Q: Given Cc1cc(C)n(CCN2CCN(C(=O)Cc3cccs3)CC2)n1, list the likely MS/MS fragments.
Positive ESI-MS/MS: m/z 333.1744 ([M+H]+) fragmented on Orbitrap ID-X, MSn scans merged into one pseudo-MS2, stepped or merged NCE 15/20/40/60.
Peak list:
over 30% at m/z 97.0105, 113.1071, 237.1057, 333.1742.
5 to 30% at m/z 70.0649, 84.0805, 194.0634, 209.1761.
